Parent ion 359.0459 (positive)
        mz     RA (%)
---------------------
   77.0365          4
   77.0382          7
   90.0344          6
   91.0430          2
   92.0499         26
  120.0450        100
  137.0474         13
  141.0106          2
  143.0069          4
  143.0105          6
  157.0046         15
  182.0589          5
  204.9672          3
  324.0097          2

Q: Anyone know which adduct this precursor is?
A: [M+NH4]+
Q: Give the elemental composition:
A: C14H12ClNO5S
Q: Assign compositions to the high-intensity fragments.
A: 120.0450 C7H6NO+, 92.0499 C6H6N+, 90.0344 C6H4N+, 77.0382 C6H5+
Q: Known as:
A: 3-(4-chloro-3-methoxybenzenesulfonamido)benzoic acid
Q: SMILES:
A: COc1cc(S(=O)(=O)Nc2cccc(C(=O)O)c2)ccc1Cl
Q: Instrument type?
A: Bruker timsTOF Pro 2
Q: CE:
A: 40 eV
Q: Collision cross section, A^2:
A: 183.5
